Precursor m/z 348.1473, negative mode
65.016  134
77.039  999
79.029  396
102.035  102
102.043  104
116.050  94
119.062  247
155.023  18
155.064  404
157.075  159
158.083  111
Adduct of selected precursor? [M-H]-. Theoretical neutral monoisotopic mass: 349.1539. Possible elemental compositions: C19H19N5O2 (+2.0 ppm), C15H27NO6S (-3.8 ppm), C9H25F2N7OS2 (+4.5 ppm), C17H18F3N5 (+9.0 ppm), C16H20F5N3 (-9.1 ppm); 55 CHNOPSFCl formulas within 10 ppm. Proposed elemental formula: C19H19N5O2. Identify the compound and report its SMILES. O=C(NCc1ccc(NC(N)=O)cc1)C(c1ccccc1)n1cccn1. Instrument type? Bruker timsTOF Pro 2. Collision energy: 60 eV. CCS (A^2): 189.7.
